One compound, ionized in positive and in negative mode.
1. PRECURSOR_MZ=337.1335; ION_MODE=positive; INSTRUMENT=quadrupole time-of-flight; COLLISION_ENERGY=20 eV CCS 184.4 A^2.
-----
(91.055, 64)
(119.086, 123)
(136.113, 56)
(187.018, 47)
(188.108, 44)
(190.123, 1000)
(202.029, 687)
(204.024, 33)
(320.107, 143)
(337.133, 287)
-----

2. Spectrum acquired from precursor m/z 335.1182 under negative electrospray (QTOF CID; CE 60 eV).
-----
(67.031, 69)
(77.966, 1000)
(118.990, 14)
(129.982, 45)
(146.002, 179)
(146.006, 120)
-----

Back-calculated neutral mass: 336.1262 from 337.1335 as [M+H]+, 336.1255 from 335.1182 as [M-H]-.
Molecular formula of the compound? C15H20N4O3S. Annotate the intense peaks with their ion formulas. from the [M-H]- precursor, 146.002 C3H4N3O2S-; 77.966 NO2S-; 67.031 C3H3N2-. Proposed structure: CC(CNC(=O)CCn1cc(S(N)(=O)=O)cn1)c1ccccc1.
